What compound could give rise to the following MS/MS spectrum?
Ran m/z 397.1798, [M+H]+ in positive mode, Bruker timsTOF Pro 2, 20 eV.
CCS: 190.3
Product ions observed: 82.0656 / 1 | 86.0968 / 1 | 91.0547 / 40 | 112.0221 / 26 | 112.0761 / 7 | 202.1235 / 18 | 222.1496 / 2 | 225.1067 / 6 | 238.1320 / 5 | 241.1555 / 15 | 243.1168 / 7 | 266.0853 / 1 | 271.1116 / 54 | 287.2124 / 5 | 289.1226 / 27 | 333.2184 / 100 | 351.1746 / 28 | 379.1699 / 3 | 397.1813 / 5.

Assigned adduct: [M+H]+. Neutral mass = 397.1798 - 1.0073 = 396.1725 Da.
With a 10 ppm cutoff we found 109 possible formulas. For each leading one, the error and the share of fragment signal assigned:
C12H28N8O3S2 -0.1 ppm, 93%
C18H34FO2PS2 +0.8 ppm, 79%
C16H29FN2O6S -1.3 ppm, 55%
C19H28N2O5S +1.6 ppm, 100%
C17H30F2N2O2S2 +2.1 ppm, 94%
Assigned: C19H28N2O5S; ppm error +1.6; rings + double bonds 7.
Peak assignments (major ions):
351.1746 C18H27N2O3S+, loss of formic acid (or H2O + CO) (CH2O2)
289.1226 C12H21N2O4S+, loss of C7H8O
271.1116 C12H19N2O3S+, loss of C7H10O2
241.1555 C12H21N2O3+, loss of C7H8O2S
112.0761 C6H10NO+, loss of C13H19NO4S
112.0221 C5H6NS+, loss of C14H23NO5
91.0547 C7H7+, loss of C12H22N2O5S; benzyl/tropylium
Fragment-to-structure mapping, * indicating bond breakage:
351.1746 *C(NC(=O)C1CCN(S(=O)(=O)Cc2ccccc2)CC1)C(C)CC
289.1226 *C(=O)C(NC(=O)C1CCN(S(*)(=O)=O)CC1)C(C)CC
271.1116 *CS(=O)(=O)N1CCC(C(=O)NC(*)C(C)CC)CC1
241.1555 *N1CCC(C(=O)NC(C(=O)O)C(C)CC)CC1
The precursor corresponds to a C19H28N2O5S species with structure CCC(C)C(NC(=O)C1CCN(S(=O)(=O)Cc2ccccc2)CC1)C(=O)O.
